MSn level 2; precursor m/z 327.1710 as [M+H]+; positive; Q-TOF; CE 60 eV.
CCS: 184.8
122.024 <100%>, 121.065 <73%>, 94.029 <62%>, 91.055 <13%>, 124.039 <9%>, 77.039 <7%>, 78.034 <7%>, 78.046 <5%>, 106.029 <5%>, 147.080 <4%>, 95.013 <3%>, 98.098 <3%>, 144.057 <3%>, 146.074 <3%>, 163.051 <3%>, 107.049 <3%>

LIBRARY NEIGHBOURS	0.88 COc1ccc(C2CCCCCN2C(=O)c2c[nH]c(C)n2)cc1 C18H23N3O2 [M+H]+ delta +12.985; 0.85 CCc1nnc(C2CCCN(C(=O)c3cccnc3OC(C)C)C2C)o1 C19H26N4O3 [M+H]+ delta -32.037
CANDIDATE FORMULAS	C16H23FN2O4 (-1.4 ppm), C19H22N2O3 (+2.1 ppm), C16H26ClF3O (+4.0 ppm), C13H23N6O2P (+5.3 ppm); 39 CHNOPSFCl formulas within 10 ppm
FORMULA	C19H22N2O3
SMILES	COc1ccc(CC2CCN(C(=O)c3ccc(O)nc3)CC2)cc1
